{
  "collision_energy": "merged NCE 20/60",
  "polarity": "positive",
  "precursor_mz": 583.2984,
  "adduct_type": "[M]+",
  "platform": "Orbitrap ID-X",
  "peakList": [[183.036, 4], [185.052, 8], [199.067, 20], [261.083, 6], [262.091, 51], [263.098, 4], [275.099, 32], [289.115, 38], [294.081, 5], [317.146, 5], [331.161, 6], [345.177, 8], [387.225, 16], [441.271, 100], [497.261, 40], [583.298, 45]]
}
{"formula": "C37H44O4P+", "precursor_ion": "C37H44O4P+", "fragments": "497.261 C33H38O2P+; 441.271 C31H38P+; 387.225 C27H32P+; 289.115 C20H18P+; 275.099 C19H16P+; 262.091 C18H15P+; 199.067 C13H12P+; 185.052 C12H10P+", "name": "mitoquinone", "smiles": "COC1=C(OC)C(=O)C(CCCCCCCCCC[P+](c2ccccc2)(c2ccccc2)c2ccccc2)=C(C)C1=O"}
